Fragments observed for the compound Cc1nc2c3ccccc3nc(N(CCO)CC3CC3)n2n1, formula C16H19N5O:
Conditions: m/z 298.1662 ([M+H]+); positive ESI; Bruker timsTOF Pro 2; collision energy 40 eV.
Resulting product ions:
183.067 4
185.084 6
199.097 7
200.094 11
201.078 100
213.078 4
226.110 32
244.120 8
